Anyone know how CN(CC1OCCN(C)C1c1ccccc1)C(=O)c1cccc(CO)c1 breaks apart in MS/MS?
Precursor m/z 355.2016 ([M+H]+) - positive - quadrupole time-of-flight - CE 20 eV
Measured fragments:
135.045:65[C8H7O2+] 178.087:19[C10H12NO2+] 190.123:65[C12H16NO+] 192.103:3[C11H14NO2+] 282.149:6[C18H20NO2+] 298.144:2[C18H20NO3+] 355.203:100[C21H27N2O3+]
CCS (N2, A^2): 190.5
